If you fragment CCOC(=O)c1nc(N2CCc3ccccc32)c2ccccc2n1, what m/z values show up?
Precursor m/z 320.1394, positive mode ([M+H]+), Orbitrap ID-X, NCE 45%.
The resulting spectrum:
mz_array = np.array([91.0539, 118.0647, 221.1073, 231.0916, 245.0947, 246.1025, 248.1181, 264.1131, 320.1395])
intensity_array = np.array([2, 100, 2, 5, 9, 55, 51, 58, 4])
